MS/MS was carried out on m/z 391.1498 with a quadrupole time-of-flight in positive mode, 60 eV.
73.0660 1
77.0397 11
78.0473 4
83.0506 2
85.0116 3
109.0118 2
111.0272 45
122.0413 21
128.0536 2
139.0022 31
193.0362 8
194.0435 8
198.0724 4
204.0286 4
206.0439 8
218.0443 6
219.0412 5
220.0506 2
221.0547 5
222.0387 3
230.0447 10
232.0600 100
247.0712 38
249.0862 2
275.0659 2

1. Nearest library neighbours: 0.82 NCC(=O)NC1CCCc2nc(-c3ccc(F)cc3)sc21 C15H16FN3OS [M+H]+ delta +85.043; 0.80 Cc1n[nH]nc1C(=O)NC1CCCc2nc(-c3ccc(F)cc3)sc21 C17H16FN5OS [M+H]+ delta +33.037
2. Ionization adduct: [M+H]+
3. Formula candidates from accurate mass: C17H24F2N2O4S (+0.1 ppm), C11H25F2N6O3PS (+2.7 ppm), C20H23FN2O3S (+3.0 ppm); 137 CHNOPSFCl formulas within 10 ppm
4. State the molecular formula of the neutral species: C20H23FN2O3S
5. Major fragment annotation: 247.0712 C13H12FN2S+, 232.0600 C13H11FNS+, 230.0447 C13H9FNS+
6. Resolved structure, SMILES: CC(C)(CC(=O)O)CC(=O)NC1CCCc2nc(-c3ccc(F)cc3)sc21
